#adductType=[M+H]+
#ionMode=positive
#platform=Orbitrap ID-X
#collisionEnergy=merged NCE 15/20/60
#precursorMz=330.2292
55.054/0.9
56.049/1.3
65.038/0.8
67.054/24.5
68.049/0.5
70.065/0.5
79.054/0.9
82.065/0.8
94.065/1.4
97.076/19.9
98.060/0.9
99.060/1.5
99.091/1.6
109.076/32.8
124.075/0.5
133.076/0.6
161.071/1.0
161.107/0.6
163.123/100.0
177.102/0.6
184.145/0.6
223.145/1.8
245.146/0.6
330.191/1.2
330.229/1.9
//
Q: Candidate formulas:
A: C10H29ClFN9 (+0.2 ppm), C18H27N5O (+1.1 ppm), C15H28FN5O2 (-2.4 ppm), C16H32N3O2P (-3.9 ppm), C17H32ClN3O (-4.5 ppm); 6 CHNOPSFCl formulas within 5 ppm
Q: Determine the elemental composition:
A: C18H27N5O
Q: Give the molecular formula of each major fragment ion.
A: 163.123 C10H15N2+; 109.076 C6H9N2+; 67.054 C5H7+
Q: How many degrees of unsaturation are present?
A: 8
Q: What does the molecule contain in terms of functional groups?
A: tertiary amine, piperidine, pyrazole
Q: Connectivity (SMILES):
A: Cc1noc(C2CCN(Cc3cn(C)nc3C3CCCC3)CC2)n1
